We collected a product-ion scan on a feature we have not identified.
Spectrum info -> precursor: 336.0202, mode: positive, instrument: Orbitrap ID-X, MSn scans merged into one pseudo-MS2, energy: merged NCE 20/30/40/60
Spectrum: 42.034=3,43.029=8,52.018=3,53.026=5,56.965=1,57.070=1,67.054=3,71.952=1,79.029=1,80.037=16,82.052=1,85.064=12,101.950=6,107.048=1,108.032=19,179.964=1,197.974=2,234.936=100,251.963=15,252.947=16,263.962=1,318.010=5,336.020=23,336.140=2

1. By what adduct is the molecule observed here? [M+H]+
2. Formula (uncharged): C10H14IN3O2
3. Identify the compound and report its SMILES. Cn1cc(I)c(C(=O)NCC2CCCO2)n1
